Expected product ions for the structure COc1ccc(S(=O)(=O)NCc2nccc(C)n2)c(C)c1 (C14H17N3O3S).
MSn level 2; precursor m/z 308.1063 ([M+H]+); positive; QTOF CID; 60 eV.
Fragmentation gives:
65.039 [6%] | 77.039 [53%] | 78.047 [63%] | 80.050 [3%] | 91.055 [100%] | 94.043 [4%] | 95.061 [10%] | 105.034 [4%] | 106.042 [19%] | 107.061 [4%] | 109.066 [8%] | 121.066 [32%] | 137.060 [8%]
